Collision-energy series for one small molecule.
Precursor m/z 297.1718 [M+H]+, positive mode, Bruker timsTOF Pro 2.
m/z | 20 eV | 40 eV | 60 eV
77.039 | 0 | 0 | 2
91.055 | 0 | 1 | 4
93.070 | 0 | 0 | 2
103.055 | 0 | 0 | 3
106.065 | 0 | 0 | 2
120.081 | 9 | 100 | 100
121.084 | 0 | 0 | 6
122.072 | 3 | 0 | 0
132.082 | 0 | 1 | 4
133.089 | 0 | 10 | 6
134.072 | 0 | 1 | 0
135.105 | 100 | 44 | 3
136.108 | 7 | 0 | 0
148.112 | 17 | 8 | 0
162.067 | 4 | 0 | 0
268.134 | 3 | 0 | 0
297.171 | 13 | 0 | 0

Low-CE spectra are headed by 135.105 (C9H13N+); high-CE spectra are headed by 120.081 (C8H10N+).
Fragments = 148.112 C10H14N+, 135.105 C9H13N+, 133.089 C9H11N+, 120.081 C8H10N+
Formula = C17H20N4O
Smiles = CCc1cccc(C)c1NCc1cc(-c2cnn(C)c2)no1
